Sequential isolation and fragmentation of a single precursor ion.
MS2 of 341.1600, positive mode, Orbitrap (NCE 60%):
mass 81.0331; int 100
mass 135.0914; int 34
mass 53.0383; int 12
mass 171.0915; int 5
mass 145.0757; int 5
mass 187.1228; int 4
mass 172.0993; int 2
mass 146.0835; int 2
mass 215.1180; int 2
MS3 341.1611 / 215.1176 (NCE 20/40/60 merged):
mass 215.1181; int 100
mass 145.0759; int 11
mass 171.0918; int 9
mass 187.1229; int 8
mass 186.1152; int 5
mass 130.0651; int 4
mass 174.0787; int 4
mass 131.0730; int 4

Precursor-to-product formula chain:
C18H21N4O3+, minus C5H6N2O2 gives C13H15N2O+
Adduct	[M+H]+
Formula	C18H20N4O3
Smiles	Cc1cc(C(=O)N(Cc2cc(C3CC3)n(C)n2)Cc2ccco2)no1
